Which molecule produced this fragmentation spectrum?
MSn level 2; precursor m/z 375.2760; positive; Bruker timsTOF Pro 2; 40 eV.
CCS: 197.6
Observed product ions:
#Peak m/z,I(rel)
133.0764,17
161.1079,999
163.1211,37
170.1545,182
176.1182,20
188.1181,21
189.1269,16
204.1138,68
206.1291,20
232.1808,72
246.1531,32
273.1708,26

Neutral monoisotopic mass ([M+H]+): 375.2760 - 1.0073 = 374.2687 Da
Formula: C21H34N4O2, +1.5 ppm, RDBE 7 (one of 18 candidates at 10 ppm).
Consistent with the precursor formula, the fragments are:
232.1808 C14H22N3+, loss of C7H13NO2
204.1138 C11H14N3O+, loss of C10H21NO
170.1545 C10H20NO+, loss of C11H15N3O
163.1211 C10H15N2+, loss of C11H20N2O2
161.1079 C10H13N2+, loss of C11H22N2O2
Bond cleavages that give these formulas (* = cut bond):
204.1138 *C(=O)NCc1ccc(N2CCCC2)nc1
170.1545 *C(C(C)C)N1CC(C)OC(C)C1
163.1211 *Cc1ccc(N2CCCC2)nc1
161.1079 *Cc1ccc(N2CCCC2)nc1
Final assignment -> 2-(2,6-dimethylmorpholin-4-yl)-3-methyl-N-{[6-(pyrrolidin-1-yl)pyridin-3-yl]methyl}butanamide, C21H34N4O2, CC1CN(C(C(=O)NCc2ccc(N3CCCC3)nc2)C(C)C)CC(C)O1
